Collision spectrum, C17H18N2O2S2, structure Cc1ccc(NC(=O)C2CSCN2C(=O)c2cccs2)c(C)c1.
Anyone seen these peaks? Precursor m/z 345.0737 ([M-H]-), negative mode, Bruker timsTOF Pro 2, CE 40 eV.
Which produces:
      m/z     Abund Annotation
-----------------------------
   82.996        78    C4H3S-
   84.975        96    C3HOS-
  120.082        55   C8H10N-
  142.963         8
  152.018        22  C7H6NOS-
  165.997        11 C7H4NO2S-
  169.973        21 C6H4NOS2-
  172.075         3 C11H10NO-
  206.065       100 C11H12NOS-
  215.082        26 C12H11N2O2-
  230.065         8
